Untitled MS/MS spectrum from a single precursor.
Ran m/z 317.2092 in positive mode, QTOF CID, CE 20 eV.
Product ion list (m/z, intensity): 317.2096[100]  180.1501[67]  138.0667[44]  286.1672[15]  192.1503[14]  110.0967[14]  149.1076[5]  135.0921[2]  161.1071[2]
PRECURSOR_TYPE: [M+H]+. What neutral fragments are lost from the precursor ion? CH5N (methylamine) to 286.1672. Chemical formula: C16H24N6O. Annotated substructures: methoxy, tertiary amine, aniline nitrogen, piperidine, pyrazole, pyrimidine. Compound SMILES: COc1ccnc(NCC2CCCN(C)C2c2ccnn2C)n1. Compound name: 4-methoxy-N-{[(2R,3S)-1-methyl-2-(1-methyl-1H-pyrazol-5-yl)piperidin-3-yl]methyl}pyrimidin-2-amine.
